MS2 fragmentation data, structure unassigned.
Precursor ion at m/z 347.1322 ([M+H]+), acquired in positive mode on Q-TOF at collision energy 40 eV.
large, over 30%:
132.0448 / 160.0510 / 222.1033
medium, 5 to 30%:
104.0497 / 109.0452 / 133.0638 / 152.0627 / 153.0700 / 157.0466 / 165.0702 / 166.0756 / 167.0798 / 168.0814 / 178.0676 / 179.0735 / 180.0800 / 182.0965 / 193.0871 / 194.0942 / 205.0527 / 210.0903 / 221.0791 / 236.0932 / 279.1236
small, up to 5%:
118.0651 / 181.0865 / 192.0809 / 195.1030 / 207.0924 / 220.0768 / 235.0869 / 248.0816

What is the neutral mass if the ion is [M+H]+? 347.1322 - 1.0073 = 346.1249 Da.
Accurate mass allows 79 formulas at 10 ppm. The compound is C17H16F2N4O2 (+2.3 ppm, 11 rings plus double bonds).
Major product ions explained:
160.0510 C8H6N3O+, loss of C9H11F2NO
157.0466 C8H7F2O+, loss of C9H10N4O
133.0638 C9H9O+, loss of C8H8F2N4O
132.0448 C8H6NO+, loss of C9H11F2N3O
104.0497 C7H6N+, loss of C10H11F2N3O2
Fragments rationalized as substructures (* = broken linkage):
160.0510 *C(=O)c1ccc2c(c1)nnn2C
157.0466 *Cc1cccc(OC(F)F)c1
132.0448 *Oc1cccc(CN(*)C)c1
Confirmed: CN(Cc1cccc(OC(F)F)c1)C(=O)c1ccc2c(c1)nnn2C (C17H16F2N4O2).
